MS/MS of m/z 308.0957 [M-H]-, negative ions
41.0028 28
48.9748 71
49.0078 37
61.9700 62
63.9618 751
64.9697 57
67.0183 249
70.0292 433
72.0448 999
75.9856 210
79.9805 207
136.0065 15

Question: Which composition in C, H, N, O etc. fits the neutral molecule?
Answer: C15H19NO4S
Question: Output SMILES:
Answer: CC(O)(CNS(=O)(=O)CCc1ccccc1)c1ccco1
Question: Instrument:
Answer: Orbitrap ID-X
Question: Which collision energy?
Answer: NCE 60%
